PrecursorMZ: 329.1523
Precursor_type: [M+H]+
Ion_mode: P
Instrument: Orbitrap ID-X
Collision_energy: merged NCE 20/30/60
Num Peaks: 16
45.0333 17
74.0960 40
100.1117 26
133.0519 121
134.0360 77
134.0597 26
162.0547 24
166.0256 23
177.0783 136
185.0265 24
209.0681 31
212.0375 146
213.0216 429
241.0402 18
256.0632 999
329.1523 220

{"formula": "C15H24N2O4S", "neutral_losses": "C4H11N (diethylamine) to 256.0632", "groups": "amide, sulfone, methoxy, tertiary amine, benzene ring", "smiles": "CCN(CC)CCNC(=O)c1cc(S(C)(=O)=O)ccc1OC", "name": "tiapride"}
